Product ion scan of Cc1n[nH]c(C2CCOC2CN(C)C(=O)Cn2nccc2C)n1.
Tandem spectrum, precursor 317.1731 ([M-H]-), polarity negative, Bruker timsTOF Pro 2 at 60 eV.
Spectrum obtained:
over 30%: 108.056 121.064 122.071 134.072 195.125
5 to 30%: 135.080 136.053 136.089 165.114
up to 5%: 110.068 163.097
Ion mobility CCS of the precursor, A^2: 199.2
